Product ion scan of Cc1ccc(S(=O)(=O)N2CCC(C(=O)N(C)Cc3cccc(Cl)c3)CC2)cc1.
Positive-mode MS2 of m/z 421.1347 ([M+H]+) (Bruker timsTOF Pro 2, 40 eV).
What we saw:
MAJOR: 155.0168; 184.0434; 91.0542
MODERATE: 125.0156; 238.0904; 82.0652; 156.0580; 98.0602; 266.0846
MINOR: 210.0686; 126.0555; 236.0742; 154.0419
Collision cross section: 192.7
